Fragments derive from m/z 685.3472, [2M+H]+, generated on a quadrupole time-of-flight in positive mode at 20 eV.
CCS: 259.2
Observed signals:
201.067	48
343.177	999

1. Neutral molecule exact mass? 342.1692
2. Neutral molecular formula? C18H22N4O3
3. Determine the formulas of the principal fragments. 343.177 C18H23N4O3+; 201.067 C11H9N2O2+
4. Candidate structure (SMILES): CCN1CCCN(C(=O)c2ccc3c(c2)[nH]c(=O)n3C2CC2)CC1=O
5. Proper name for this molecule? 1-cyclopropyl-5-(4-ethyl-3-oxo-1,4-diazepane-1-carbonyl)-2,3-dihydro-1H-1,3-benzodiazol-2-one
